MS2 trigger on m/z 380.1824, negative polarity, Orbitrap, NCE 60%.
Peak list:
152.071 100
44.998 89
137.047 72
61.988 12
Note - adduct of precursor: [M+HCOO]-. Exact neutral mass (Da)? 335.1845. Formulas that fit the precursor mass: C17H25N3O4 (-0.9 ppm), C12H25F4N3O3 (+3.0 ppm), C10H22FN9O3 (+3.7 ppm), C17H28ClF2NO (+4.3 ppm), C14H26FN3O5 (-4.3 ppm); 15 CHNOPSFCl formulas within 5 ppm. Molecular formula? C17H25N3O4. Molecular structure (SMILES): COc1cc(NC(=O)NC2CN(C3CCOCC3)C2)cc(OC)c1.
